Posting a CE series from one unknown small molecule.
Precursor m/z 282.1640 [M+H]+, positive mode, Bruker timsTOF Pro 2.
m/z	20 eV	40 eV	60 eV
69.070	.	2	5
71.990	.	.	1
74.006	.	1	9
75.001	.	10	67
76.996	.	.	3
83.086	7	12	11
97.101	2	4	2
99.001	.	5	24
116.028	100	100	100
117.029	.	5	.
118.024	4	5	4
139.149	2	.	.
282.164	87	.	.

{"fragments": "116.028 C3H6N3S+; 99.001 C3H3N2S+; 83.086 C6H11+", "formula": "C14H23N3OS", "smiles": "CCCCC1CCC(C(=O)Nc2nnc(C)s2)CC1"}
